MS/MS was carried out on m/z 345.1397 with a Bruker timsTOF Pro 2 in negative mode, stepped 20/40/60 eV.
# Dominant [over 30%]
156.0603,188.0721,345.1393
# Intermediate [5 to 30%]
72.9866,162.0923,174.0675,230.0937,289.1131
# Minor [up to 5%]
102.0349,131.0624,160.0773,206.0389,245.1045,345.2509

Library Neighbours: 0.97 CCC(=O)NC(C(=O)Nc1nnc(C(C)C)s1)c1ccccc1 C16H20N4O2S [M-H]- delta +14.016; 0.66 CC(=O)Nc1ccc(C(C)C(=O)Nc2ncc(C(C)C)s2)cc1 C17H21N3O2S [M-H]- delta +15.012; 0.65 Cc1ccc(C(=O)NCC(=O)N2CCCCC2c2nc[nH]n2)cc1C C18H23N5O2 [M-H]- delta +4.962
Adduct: [M-H]-
Neutral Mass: 346.1463
Candidate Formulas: C14H29ClFO4P (-1.8 ppm), C17H22N4O2S (+1.8 ppm), C14H28F2O3S2 (+6.3 ppm); 69 CHNOPSFCl formulas within 10 ppm
Formula: C17H22N4O2S
Groups: amide; benzene ring
Smiles: CCC(=O)NC(C(=O)Nc1nnc(CC(C)C)s1)c1ccccc1
